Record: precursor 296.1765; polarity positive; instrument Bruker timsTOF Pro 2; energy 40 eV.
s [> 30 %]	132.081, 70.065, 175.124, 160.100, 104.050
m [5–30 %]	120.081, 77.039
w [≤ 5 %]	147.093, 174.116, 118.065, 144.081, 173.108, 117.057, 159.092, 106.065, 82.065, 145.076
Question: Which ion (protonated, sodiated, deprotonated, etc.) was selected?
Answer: [M+H]+
Question: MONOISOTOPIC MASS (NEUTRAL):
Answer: 295.1685
Question: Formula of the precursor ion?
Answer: C18H22N3O+
Question: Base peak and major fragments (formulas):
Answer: 175.124 C11H15N2+, 160.100 C10H12N2+, 132.081 C9H10N+, 104.050 C7H6N+, 70.065 C4H8N+
Question: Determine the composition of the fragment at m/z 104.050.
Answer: C7H6N+
Question: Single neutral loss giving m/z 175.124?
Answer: C7H7NO
Question: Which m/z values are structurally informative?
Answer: 77.039 = phenyl
Question: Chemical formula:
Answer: C18H21N3O
Question: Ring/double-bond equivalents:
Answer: 10
Question: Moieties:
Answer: amide, tertiary amine, aniline nitrogen, benzene ring, piperazine
Question: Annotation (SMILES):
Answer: O=C(CN1CCN(c2ccccc2)CC1)Nc1ccccc1
